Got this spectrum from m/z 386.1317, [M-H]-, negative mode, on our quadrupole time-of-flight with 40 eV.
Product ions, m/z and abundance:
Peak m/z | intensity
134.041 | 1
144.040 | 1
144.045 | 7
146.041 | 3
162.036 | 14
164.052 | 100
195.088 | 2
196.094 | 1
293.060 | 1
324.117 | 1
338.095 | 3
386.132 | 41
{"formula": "C20H19F2N3O3", "smiles": "O=C1CCc2cc(C(=O)Nc3cc(F)cc(N4CCOCC4)c3)c(F)cc2N1"}
